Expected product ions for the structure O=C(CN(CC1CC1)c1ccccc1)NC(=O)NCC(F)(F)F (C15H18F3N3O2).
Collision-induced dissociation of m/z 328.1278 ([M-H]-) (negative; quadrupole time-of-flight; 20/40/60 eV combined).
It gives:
92.051 : 8
203.119 : 100
308.122 : 8
328.128 : 11
CCS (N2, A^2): 177.6
